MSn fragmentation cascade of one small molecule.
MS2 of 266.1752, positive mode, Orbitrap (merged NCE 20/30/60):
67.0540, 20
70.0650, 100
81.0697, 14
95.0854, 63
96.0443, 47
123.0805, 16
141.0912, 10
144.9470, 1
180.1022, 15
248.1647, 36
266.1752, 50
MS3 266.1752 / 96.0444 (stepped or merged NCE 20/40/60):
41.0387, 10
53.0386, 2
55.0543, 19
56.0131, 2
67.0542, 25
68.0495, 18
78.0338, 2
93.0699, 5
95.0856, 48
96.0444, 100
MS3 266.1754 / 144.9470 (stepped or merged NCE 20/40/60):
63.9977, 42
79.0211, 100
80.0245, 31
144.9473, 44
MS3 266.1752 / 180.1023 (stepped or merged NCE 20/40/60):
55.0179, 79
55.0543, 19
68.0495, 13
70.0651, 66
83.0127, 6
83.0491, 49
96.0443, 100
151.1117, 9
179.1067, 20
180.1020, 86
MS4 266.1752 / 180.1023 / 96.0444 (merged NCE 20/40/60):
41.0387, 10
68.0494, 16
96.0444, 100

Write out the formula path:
C15H24NO3+, minus C10H18O2 gives C5H6NO+
C15H24NO3+, minus C5H10O gives C10H14NO2+, minus C5H8O gives C5H6NO+
1. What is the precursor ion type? [M+H-H2O]+
2. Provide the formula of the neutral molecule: C15H25NO4
3. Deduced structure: CC(C(=O)CCCCC(O)C(C)O)C(=O)N1C=CCC1
